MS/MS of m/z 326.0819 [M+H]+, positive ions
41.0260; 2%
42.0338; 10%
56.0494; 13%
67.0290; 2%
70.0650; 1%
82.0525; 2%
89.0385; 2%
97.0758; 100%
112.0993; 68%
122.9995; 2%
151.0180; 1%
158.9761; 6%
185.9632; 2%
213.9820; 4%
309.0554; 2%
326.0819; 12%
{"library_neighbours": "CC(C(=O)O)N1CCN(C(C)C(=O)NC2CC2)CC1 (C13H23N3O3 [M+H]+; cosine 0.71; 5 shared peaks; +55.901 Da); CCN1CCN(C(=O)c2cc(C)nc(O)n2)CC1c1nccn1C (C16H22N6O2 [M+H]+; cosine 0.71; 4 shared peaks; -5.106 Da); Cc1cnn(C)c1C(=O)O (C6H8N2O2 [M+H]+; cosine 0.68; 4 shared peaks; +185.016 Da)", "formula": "C15H17Cl2N3O", "fragments": "213.9820 C9H6Cl2NO+, 158.9761 C7H5Cl2+, 112.0993 C6H12N2+, 97.0758 C5H9N2+, 56.0494 C3H6N+, 42.0338 C2H4N+", "groups": "methoxy; nitrile; benzene ring; aryl chloride", "smiles": "COc1c(C(C#N)N2N=C(C)CC2(C)C)ccc(Cl)c1Cl", "instrument": "Orbitrap ID-X, MSn scans merged into one pseudo-MS2", "collision_energy": "stepped or merged NCE 20/30/40/60"}
